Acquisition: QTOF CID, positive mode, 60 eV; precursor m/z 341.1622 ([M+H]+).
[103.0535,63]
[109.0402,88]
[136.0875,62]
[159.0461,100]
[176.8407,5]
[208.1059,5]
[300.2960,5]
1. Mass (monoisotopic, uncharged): 340.1535
2. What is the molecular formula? C18H20N4O3
3. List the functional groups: amide; alcohol; benzene ring; piperidine; furan
4. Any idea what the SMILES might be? Cc1ccc2oc(C(=O)N3CCC(O)(Cn4ccnn4)CC3)cc2c1
